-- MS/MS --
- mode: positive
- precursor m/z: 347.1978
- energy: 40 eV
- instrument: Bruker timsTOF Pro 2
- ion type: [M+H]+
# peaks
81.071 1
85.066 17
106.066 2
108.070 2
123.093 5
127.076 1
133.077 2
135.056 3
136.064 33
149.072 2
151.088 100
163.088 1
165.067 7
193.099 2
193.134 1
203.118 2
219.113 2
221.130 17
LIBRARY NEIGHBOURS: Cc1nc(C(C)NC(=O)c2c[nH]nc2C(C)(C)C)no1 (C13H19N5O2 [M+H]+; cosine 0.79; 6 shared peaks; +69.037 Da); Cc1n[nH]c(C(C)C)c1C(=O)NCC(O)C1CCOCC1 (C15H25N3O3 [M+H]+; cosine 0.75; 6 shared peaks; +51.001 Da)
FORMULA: C19H26N2O4
PRECURSOR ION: C19H27N2O4+
FRAGMENTS: 221.130 C12H17N2O2+; 165.067 C8H9N2O2+; 151.088 C8H11N2O+; 136.064 C7H8N2O+; 135.056 C7H7N2O+; 123.093 C7H11N2+; 85.066 C5H9O+
GROUPS: amide, lactam, benzene ring
SMILES: CN1C(=O)C(C)(C)COc2ccc(NC(=O)CC3CCCCO3)cc21
